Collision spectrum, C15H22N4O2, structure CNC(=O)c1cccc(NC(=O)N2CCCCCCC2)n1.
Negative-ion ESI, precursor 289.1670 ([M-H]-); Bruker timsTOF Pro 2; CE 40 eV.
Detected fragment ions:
119.0255 100
91.0303 48
176.0452 9
232.1487 4
93.0469 2
CCS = 175.5
